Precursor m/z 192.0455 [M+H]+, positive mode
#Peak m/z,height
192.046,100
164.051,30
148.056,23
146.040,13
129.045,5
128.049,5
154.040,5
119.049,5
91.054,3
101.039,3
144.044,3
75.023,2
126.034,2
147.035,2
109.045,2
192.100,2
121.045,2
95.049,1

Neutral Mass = 191.0383
Formula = C10H6FNO2
Fragments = 164.051 C9H7FNO+; 148.056 C9H7FN+; 146.040 C9H5FN+; 128.049 C9H6N+
Rdbe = 8
Name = 6-Fluoroquinoline-3-carboxylic acid
Smiles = c1cc(F)cc2cc(C(=O)O)cnc12
Instrument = Orbitrap ID-X
Collision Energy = merged NCE 20/45/60
